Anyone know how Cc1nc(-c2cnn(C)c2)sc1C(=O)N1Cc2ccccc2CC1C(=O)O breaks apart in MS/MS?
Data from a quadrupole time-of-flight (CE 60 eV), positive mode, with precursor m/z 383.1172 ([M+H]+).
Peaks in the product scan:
108.0562 32, 112.0222 7, 115.0546 6 C9H7+, 125.0172 100 C5H5N2S+, 130.0657 20 C9H8N+, 132.0812 12 C9H10N+, 139.0331 8, 178.0439 8 C8H8N3S+, 179.0516 8, 180.0598 10 C8H10N3S+, 206.0389 7 C9H8N3OS+, 224.0494 8
CCS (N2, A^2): 195.2
